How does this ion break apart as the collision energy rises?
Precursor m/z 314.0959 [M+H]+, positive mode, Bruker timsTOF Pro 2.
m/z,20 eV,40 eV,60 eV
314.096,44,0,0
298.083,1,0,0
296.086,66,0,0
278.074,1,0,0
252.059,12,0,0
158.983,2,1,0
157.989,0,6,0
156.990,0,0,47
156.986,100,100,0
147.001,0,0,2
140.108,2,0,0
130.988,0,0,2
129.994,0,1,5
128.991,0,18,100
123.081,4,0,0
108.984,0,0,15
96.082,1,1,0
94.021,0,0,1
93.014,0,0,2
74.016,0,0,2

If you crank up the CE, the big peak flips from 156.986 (C7H3ClFO+) to 128.991 (C6H3ClF+).
Fragments: 296.086 C15H16ClFNO2+, 252.059 C13H12ClFNO+, 156.986 C7H3ClFO+, 128.991 C6H3ClF+, 108.984 C6H2Cl+
Formula: C15H17ClFNO3
Smiles: C1CCC(CC(=O)O)CCN1C(=O)c1cc(F)cc(Cl)c1
